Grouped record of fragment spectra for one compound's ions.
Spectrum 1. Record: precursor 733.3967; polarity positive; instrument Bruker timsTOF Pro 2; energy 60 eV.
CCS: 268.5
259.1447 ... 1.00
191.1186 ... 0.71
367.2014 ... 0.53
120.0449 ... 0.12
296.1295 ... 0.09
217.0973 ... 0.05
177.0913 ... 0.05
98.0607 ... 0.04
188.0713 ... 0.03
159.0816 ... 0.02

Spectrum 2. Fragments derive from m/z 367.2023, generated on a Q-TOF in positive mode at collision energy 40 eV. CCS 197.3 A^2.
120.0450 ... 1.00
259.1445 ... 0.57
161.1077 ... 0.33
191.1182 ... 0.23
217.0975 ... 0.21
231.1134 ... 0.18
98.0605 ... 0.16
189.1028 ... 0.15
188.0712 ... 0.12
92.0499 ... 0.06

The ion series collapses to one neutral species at 366.1947 from 733.3967 as [2M+H]+; 366.1950 from 367.2023 as [M+H]+.
Q: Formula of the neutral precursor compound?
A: C22H26N2O3
Q: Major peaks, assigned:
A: from the [M+H]+ precursor, 259.1445 C15H19N2O2+; 217.0975 C12H13N2O2+; 191.1182 C11H15N2O+; 161.1077 C10H13N2+; 120.0450 C7H6NO+
Q: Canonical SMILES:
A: Cc1ccc(OCCCC(=O)Nc2ccc(C(=O)N3CCCC3)cc2)cc1
Q: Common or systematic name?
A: 4-(4-methylphenoxy)-N-[4-(pyrrolidine-1-carbonyl)phenyl]butanamide
